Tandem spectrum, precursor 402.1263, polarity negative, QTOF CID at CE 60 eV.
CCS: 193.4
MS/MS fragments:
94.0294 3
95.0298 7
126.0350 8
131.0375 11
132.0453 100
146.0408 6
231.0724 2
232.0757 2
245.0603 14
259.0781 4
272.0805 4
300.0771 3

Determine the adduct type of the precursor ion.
[M-H]-
So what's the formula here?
C23H18FN3O3
Substructures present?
lactam, phenol, benzene ring, furan, pyrazole, aryl fluoride
Putative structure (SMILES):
Cc1ccc(O)c(-c2n[nH]c3c2C(c2ccccc2F)N(Cc2ccco2)C3=O)c1
